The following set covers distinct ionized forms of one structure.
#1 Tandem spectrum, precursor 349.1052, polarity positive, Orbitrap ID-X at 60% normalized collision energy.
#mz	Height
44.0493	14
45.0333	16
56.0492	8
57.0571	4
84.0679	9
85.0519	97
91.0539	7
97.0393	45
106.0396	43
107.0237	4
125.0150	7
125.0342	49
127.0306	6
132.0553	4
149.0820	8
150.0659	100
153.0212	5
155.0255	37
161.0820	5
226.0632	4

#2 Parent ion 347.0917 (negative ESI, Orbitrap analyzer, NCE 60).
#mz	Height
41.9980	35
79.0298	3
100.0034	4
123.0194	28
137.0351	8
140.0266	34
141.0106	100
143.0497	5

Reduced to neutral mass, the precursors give 348.0979 from 349.1052 as [M+H]+; 348.0990 from 347.0917 as [M-H]-.
Empirical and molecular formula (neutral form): C16H17ClN4O3. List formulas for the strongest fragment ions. from the [M+H]+ precursor, 155.0255 C8H8ClO+, 150.0659 C7H8N3O+, 125.0342 C5H5N2O2+, 106.0396 C5H4N3+, 97.0393 C4H5N2O+. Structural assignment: c1(OCC(=O)NCCNC(=O)c2cnccn2)ccc(Cl)c(C)c1.
